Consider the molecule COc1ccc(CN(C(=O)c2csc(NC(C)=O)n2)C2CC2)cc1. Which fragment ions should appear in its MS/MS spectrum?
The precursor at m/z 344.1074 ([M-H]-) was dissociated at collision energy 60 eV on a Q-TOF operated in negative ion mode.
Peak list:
- Large: 83.024 125.990 70.983 97.994 99.001
- Medium: 118.030 144.045 153.013 140.005 133.066 142.030 96.987
CCS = 188.6
